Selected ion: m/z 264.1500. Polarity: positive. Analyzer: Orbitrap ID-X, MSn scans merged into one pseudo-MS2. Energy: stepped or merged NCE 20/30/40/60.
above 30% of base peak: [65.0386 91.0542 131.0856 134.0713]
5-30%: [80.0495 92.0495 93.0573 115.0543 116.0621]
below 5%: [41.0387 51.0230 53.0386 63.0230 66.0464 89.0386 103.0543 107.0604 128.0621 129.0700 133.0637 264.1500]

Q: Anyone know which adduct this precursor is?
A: [M+H]+
Q: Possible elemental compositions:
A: C17H17N3 (+1.8 ppm), C9H18F5N3 (+2.4 ppm), C14H18FN3O (-2.5 ppm), C9H21N5O2S (+4.3 ppm); 5 CHNOPSFCl formulas within 5 ppm
Q: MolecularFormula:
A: C17H17N3
Q: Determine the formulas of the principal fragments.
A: 134.0713 C7H8N3+, 131.0856 C10H11+, 116.0621 C9H8+, 115.0543 C9H7+, 91.0542 C7H7+
Q: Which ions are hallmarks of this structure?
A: 91.0542 = benzyl/tropylium
Q: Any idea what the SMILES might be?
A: c1ccc2c(c1)CCCC2Nc1nc2ccccc2[nH]1
